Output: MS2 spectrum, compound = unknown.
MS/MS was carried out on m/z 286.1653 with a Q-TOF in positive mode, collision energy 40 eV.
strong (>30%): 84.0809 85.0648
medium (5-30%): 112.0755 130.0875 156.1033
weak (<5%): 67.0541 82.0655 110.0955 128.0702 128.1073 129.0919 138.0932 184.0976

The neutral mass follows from [M+H]+ as 286.1653 - 1.0073 = 285.1580 Da.
Candidate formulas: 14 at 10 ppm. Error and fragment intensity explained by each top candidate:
C14H23NO5 +1.4 ppm, 99%
C12H20FN5O2 -7.3 ppm, 99%
C13H24N3O2P -9.1 ppm, 98%
Candidate C14H23NO5 preferred (+1.4 ppm, RDBE 4); candidates such as C12H20FN5O2 achieve the same coverage only with more heteroatom kinds.
Annotated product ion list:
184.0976 C9H14NO3+, loss of C5H10O2
156.1033 C8H14NO2+, loss of C6H10O3
130.0875 C6H12NO2+, loss of C8H12O3
112.0755 C6H10NO+, loss of C8H14O4
85.0648 C5H9O+, loss of C9H15NO4
84.0809 C5H10N+, loss of C9H14O5
67.0541 C5H7+, loss of C9H17NO5
Matched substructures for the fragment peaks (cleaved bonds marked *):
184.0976 *C(C)C(=O)N1CCCC1(C)C(=O)O
156.1033 *OC(C)C(=O)N1CCCC1(*)C
130.0875 *N1CCCC1(C)C(=O)O
85.0648 *CC1CCCO1
We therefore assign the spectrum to CC(OCC1CCCO1)C(=O)N1CCCC1(C)C(=O)O, a compound of formula C14H23NO5.
